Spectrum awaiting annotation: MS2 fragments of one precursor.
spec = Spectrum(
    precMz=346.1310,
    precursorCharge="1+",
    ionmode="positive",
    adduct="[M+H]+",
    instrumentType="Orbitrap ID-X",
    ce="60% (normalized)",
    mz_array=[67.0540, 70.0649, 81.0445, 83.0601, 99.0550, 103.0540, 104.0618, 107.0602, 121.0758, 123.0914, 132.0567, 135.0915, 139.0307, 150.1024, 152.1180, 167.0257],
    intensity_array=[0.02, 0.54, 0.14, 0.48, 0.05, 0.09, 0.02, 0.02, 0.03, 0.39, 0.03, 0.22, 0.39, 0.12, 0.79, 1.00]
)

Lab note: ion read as [M+H]+, so M = 346.1310 - 1.0073 = 345.1237 Da.
Elemental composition C18H20ClN3O2 (-2.0 ppm, RDBE 10), picked from 32 formulas within 5 ppm.
Explained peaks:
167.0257 C9H8ClO+, loss of C9H13N3O
152.1180 C8H14N3+, loss of C10H7ClO2
123.0914 C7H11N2+, loss of C11H10ClNO2
83.0601 C4H7N2+, loss of C14H14ClNO2
70.0649 C4H8N+, loss of C14H13ClN2O2
Substructures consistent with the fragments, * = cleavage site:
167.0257 *Cc1cc(Cl)cc2c1OCC2
152.1180 *N1CCCC(c2ccn[nH]2)C1
83.0601 *C(*)c1ccn[nH]1
Spectrum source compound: O=C(Cc1cc(Cl)cc2c1OCC2)N1CCCC(c2ccn[nH]2)C1, C18H20ClN3O2.
